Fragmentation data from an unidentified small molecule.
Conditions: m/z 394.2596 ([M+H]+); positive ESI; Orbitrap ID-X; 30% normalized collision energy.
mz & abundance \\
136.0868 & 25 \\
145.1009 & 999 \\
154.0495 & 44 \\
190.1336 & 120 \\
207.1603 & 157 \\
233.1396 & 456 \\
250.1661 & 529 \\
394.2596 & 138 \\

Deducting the [M+H]+ adduct from the precursor gives 394.2596 - 1.0073 = 393.2523 Da.
Formula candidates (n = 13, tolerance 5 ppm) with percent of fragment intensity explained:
C23H39NS2 -0.2 ppm, 66%
C23H31N5O -1.4 ppm, 98%
C22H35NO5 +2.0 ppm, 45%
C20H32FN5O2 -4.3 ppm, 98%
Tied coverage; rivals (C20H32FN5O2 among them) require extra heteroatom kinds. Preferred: C23H31N5O, -1.4 ppm, RDBE 11.
Fragment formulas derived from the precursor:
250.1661 C12H20N5O+, loss of C11H12
233.1396 C12H17N4O+, loss of C11H15N
207.1603 C11H19N4+, loss of C12H13NO
190.1336 C11H16N3+, loss of C12H16N2O
145.1009 C11H13+, loss of C12H19N5O
Fragment-to-structure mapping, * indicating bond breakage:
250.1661 *NC(=O)NC1CCN(c2cc(C)nc(C)n2)CC1
233.1396 *C(=O)NC1CCN(c2cc(C)nc(C)n2)CC1
207.1603 *NC1CCN(c2cc(C)nc(C)n2)CC1
190.1336 *C1CCN(c2cc(C)nc(C)n2)CC1
We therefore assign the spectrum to Cc1ccc2c(c1)C(NC(=O)NC1CCN(c3cc(C)nc(C)n3)CC1)CCC2, a compound of formula C23H31N5O.
